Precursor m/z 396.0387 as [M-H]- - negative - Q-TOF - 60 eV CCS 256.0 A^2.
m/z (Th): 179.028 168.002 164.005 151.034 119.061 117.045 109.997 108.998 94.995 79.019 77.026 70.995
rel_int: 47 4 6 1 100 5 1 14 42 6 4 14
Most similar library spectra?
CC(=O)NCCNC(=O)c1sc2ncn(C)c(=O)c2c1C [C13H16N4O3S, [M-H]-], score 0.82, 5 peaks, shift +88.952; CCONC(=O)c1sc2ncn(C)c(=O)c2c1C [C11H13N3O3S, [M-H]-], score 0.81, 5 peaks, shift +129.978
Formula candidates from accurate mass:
C17H14ClF2N3O2S (-0.9 ppm), C12H12ClN9O3S (-3.2 ppm), C15H13F2N5O2S2 (-4.8 ppm), C12H14F2N3O8P (-6.8 ppm), C18H7N9OS (-8.7 ppm); 203 CHNOPSFCl formulas within 10 ppm
State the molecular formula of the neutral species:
C17H14ClF2N3O2S
SMILES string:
Cc1c(C(=O)NCC(F)(F)c2ccc(Cl)cc2)sc2ncn(C)c(=O)c12
